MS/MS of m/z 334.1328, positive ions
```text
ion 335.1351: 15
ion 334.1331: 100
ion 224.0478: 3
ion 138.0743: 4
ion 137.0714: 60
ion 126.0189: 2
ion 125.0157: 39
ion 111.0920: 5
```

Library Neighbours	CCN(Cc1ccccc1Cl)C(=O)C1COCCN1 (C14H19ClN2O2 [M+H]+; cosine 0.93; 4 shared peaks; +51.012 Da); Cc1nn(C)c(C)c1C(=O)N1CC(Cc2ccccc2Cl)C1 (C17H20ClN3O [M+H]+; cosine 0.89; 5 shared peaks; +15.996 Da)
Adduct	[M+H]+
Neutral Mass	333.1244
Formula	C17H20ClN3O2
Diagnostic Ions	125.0157 = chlorobenzyl
Smiles	Cc1nn(C)c(C)c1C(=O)N1CCC(O)C1c1ccc(Cl)cc1
Instrument	Bruker timsTOF Pro 2
Collision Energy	stepped 20/40/60 eV
